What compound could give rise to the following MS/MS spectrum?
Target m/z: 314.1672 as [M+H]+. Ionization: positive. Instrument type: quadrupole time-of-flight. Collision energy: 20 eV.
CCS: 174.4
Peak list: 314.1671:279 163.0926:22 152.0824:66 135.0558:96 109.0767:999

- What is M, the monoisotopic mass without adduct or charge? 313.1590
- Formula, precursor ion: C18H21FN3O+
- Which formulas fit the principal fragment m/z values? 152.0824 C7H10N3O+, 135.0558 C7H7N2O+
- Label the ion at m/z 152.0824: C7H10N3O+
- What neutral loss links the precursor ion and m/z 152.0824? C11H11F
- What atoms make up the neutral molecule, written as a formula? C18H20FN3O
- RDB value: 10
- Structural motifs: urea, benzene ring, pyridine, aryl fluoride
- SMILES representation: Cc1cnccc1NC(=O)NC1(c2ccc(F)cc2)CCCC1
